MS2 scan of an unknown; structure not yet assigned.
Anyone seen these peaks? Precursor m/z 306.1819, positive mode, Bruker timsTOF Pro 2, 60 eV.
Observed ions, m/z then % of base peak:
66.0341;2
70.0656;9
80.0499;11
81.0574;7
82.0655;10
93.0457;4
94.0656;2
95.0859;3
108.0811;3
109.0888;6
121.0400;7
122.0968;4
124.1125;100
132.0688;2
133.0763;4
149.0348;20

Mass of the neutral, [M+H]+ basis: 306.1819 - 1.0073 = 305.1746 Da
15 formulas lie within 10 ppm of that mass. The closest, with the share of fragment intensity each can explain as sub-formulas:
C9H23N9OS 0.0 ppm, 81%
C16H23N3O3 +2.2 ppm, 98%
C10H24N7O2P +5.6 ppm, 82%
C14H20FN7 -5.9 ppm, 84%
C16H23F4N -6.7 ppm, 81%
Under C16H23N3O3, m/z 149.0348 reads as C7H5N2O2+; under C14H20FN7 it has no valid formula.
Since C16H23N3O3 explains more fragment intensity than any rival, it was chosen (+2.2 ppm, RDBE 7).
Can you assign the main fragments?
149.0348 C7H5N2O2+, loss of C9H19NO
124.1125 C8H14N+, loss of C8H10N2O3
121.0400 C6H5N2O+, loss of C10H19NO2
82.0655 C5H8N+, loss of C11H16N2O3
81.0574 C5H7N+, loss of C11H17N2O3
80.0499 C5H6N+, loss of C11H18N2O3
70.0656 C4H8N+, loss of C12H16N2O3; pyrrolinium (proline/pyrrolidine immonium)
Q: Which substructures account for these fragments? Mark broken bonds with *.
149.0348 *C(=O)Nc1cc(C)[nH]c1C(*)=O
124.1125 *C(C1CC1)N1CCCC1
82.0655 *C(*)N1CCCC1
80.0499 *c1cc(C)[nH]c1*
Everything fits COC(=O)c1[nH]c(C)cc1NC(=O)C(C1CC1)N1CCCC1, a C16H23N3O3 molecule.
